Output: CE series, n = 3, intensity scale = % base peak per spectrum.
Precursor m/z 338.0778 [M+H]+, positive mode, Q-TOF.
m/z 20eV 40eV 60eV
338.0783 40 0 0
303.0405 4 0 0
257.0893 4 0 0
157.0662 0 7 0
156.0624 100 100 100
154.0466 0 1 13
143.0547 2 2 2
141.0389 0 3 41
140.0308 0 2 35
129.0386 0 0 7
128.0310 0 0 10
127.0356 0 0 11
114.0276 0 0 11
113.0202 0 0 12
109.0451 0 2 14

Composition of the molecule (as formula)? C15H13F2N3O2S. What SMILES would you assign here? CN(CC1=Nc2ccccc2S(=O)(=O)N1)c1ccc(F)c(F)c1.
